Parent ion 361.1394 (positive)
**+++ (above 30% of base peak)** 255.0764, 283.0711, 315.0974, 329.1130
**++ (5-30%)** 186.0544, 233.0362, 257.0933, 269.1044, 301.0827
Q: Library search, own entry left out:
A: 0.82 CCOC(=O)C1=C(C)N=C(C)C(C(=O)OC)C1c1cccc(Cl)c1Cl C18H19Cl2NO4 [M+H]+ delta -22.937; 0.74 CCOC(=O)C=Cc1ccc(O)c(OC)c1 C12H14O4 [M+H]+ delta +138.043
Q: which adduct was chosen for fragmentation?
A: [M+H]+
Q: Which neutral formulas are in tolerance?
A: C18H20N2O6 (0.0 ppm), C13H29ClN2O3S2 (+3.6 ppm), C12H29N2O4PS2 (+4.1 ppm); 48 CHNOPSFCl formulas within 5 ppm
Q: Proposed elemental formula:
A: C18H20N2O6
Q: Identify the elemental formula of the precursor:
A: C18H21N2O6+
Q: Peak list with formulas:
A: 329.1130 C17H17N2O5+; 315.0974 C16H15N2O5+; 283.0711 C15H11N2O4+
Q: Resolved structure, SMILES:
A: [O-][N+](=O)c1cccc(C2C(C(=O)OC)=C(C)NC(C)=C2C(=O)OCC)c1
Q: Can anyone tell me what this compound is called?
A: nitrendipine
Q: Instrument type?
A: Orbitrap ID-X
Q: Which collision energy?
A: 30% (normalized)
